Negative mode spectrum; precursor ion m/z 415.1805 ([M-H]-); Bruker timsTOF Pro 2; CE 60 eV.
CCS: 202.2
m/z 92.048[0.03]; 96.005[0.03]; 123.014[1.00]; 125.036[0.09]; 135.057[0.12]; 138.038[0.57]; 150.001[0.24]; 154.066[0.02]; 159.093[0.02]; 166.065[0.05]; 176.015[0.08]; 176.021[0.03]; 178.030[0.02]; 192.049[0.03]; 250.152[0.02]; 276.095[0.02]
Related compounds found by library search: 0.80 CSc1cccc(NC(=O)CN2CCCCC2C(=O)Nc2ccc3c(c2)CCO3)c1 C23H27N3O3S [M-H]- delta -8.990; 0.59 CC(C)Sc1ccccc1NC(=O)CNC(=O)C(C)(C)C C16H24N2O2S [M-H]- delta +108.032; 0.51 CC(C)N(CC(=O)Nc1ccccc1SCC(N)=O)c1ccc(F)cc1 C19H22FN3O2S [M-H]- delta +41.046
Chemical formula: C21H28N4O3S
Formula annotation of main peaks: 150.001 C7H4NOS-; 138.038 C7H8NS-; 135.057 C7H7N2O-
Fragment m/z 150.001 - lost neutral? C14H23N3O2
Q: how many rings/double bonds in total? 10
Substructures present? amide; methoxy; tertiary amine; thioether; benzene ring; piperidine
Write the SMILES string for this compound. COC1(c2nc(C3CC3)no2)CCN(C(C)C(=O)Nc2cccc(SC)c2)CC1
